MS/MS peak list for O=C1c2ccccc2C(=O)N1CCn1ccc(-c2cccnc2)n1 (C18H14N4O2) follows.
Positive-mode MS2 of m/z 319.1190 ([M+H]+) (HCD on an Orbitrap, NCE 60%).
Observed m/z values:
91.0539 : 5 "C7H7+"; 103.0539 : 3; 117.0570 : 5 "C8H7N+"; 118.0649 : 6 "C8H8N+"; 129.0332 : 32 "C9H5O+"; 130.0286 : 20 "C8H4NO+";
133.0282 : 5 "C8H5O2+"; 143.0728 : 3; 146.0711 : 16 "C8H8N3+"; 147.0439 : 100; 148.0391 : 3 "C8H6NO2+"; 158.0711 : 43 "C9H8N3+";
159.0789 : 4 "C9H9N3+"; 172.0869 : 11 "C10H10N3+"; 174.0550 : 64 "C10H8NO2+"
